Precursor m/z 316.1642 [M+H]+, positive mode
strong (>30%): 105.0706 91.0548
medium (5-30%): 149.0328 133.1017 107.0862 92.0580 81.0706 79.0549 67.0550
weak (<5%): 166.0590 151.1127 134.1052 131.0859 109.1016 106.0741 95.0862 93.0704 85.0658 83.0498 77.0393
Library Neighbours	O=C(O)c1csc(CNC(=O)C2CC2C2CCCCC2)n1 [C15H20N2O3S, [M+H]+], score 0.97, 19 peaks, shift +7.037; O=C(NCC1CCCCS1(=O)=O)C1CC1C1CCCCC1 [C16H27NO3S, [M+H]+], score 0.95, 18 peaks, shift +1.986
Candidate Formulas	C9H25N5O5S (-2.3 ppm), C15H20F3N3O (+3.4 ppm), C15H23F2N3S (-3.7 ppm), C10H21N9OS (-6.5 ppm), C12H27ClFN3OS (+6.9 ppm); 32 CHNOPSFCl formulas within 10 ppm
Formula	C15H20F3N3O
Fragments	151.1127 C10H15O+, 149.0328 C5H4F3N2+, 133.1017 C10H13+, 131.0859 C10H11+, 93.0704 C7H9+, 83.0498 C5H7O+, 81.0706 C6H9+, 67.0550 C5H7+
Smiles	O=C(NCc1ncc(C(F)(F)F)[nH]1)C1CC1C1CCCCC1
Instrument	Bruker timsTOF Pro 2
Collision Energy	40 eV
